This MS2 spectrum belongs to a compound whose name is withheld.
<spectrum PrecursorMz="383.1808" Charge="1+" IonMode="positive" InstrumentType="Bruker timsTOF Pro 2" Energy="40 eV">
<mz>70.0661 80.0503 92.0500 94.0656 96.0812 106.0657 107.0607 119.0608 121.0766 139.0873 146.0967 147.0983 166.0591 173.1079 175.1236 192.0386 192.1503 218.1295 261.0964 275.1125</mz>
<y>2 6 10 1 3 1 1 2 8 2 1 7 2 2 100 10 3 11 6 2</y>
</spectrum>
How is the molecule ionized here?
[M+H]+
Molecular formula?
C17H21F3N6O
Give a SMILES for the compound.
O=C(Nc1cnn(CC(F)(F)F)c1)NC1CCN(Cc2ccncc2)CC1
Title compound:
1-{1-[(pyridin-4-yl)methyl]piperidin-4-yl}-3-[1-(2,2,2-trifluoroethyl)-1H-pyrazol-4-yl]urea
